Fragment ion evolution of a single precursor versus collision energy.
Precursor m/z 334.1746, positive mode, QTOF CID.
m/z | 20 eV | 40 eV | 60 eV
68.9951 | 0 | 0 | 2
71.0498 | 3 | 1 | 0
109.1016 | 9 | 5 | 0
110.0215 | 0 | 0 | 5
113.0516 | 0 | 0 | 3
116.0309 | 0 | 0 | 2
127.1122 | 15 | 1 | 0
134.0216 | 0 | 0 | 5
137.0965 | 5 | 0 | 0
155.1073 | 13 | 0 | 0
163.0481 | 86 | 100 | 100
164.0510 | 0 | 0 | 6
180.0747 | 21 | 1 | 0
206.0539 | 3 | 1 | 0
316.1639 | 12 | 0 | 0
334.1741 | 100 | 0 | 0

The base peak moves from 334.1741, C15H23F3N3O2+, at the lowest energy to 163.0481, C6H6F3N2+, at the highest.
{"adduct": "[M+H]+", "fragments": "316.1639 C15H21F3N3O+, 180.0747 C6H9F3N3+, 163.0481 C6H6F3N2+, 155.1073 C9H15O2+, 127.1122 C8H15O+", "formula": "C15H22F3N3O2", "name": "N-{[1-methyl-3-(trifluoromethyl)-1H-pyrazol-4-yl]methyl}-2-(propan-2-yl)oxane-3-carboxamide", "smiles": "CC(C)C1OCCCC1C(=O)NCc1cn(C)nc1C(F)(F)F"}
